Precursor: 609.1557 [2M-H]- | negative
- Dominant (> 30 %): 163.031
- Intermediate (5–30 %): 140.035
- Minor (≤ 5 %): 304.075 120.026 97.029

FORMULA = C14H12FN3O4
PRECURSOR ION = C28H23F2N6O8-
FRAGMENTS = 163.031 C8H4FN2O-, 140.035 C6H6NO3-
SMILES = O=C(NC1CC(C(=O)O)C1)c1noc(-c2cccc(F)c2)n1
INSTRUMENT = Bruker timsTOF Pro 2
COLLISION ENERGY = 60 eV
CCS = 246.1
